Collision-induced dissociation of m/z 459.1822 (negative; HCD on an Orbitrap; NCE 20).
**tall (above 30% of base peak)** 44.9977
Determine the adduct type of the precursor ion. [M+HCOO]-. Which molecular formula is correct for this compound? C20H26N6O2S. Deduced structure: Cc1nn(C(C)C)c(C)c1S(=O)(=O)N1CCC2CN(c3ccc(C#N)cn3)CC21.
